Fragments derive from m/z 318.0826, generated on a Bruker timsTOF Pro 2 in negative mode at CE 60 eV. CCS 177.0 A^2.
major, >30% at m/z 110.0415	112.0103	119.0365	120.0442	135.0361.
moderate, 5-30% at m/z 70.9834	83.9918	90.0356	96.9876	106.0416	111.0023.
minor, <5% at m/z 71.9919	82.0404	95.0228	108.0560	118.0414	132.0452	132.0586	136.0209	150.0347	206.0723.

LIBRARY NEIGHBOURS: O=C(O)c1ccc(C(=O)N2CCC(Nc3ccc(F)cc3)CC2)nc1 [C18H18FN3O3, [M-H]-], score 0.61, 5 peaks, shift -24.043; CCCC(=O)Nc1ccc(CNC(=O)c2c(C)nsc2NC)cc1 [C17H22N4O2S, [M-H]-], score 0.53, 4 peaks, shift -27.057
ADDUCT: [M-H]-
NEUTRAL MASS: 319.0903
CANDIDATE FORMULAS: C14H14FN5OS (-1.4 ppm), C11H15F2N5O2S (-4.9 ppm), C10H22FNO5S2 (-7.7 ppm); 56 CHNOPSFCl formulas within 10 ppm
FORMULA: C14H14FN5OS
FRAGMENTS: 135.0361 C7H4FN2-, 120.0442 C7H6NO-, 110.0415 C6H5FN-
GROUPS: amide; benzene ring; imidazole; aryl fluoride
SMILES: Cc1cn2nc(N(C)CC(=O)Nc3cccc(F)c3)sc2n1
